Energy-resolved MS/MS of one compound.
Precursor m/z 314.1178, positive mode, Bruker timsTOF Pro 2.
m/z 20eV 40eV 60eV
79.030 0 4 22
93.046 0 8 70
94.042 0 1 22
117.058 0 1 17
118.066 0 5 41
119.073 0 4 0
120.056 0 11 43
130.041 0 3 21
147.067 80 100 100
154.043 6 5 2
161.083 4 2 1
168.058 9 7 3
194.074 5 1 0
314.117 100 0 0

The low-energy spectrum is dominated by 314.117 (C16H17ClN5+), the high-energy spectrum by 147.067 (C7H7N4+).
What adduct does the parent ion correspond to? [M+H]+
Annotated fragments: 147.067 C7H7N4+, 130.041 C7H4N3+, 120.056 C6H6N3+, 118.066 C8H8N+, 117.058 C8H7N+
Provide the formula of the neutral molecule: C16H16ClN5
Structure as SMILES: c1cnc(N2CCN(c3cccc(Cl)c3)CC2C)c(C#N)n1
Name: 3-[4-(3-chlorophenyl)-2-methylpiperazin-1-yl]pyrazine-2-carbonitrile
